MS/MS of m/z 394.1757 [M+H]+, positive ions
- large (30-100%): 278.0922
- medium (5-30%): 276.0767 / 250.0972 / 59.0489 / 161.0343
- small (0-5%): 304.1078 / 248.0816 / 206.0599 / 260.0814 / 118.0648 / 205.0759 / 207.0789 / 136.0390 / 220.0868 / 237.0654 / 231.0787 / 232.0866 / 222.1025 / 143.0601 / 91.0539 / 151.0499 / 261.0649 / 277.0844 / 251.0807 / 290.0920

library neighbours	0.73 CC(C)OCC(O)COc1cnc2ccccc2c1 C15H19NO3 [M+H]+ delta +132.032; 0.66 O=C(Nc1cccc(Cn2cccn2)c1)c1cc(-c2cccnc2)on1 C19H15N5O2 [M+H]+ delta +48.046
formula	C22H23N3O4
class	Benzodiazines
groups	methoxy, aniline nitrogen, benzene ring, pyrimidine, alkyne
smiles	C#Cc1cccc(Nc2ncnc3cc(OCCOC)c(OCCOC)cc23)c1
name	Erlotinib
instrument	Orbitrap ID-X
collision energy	NCE 60%
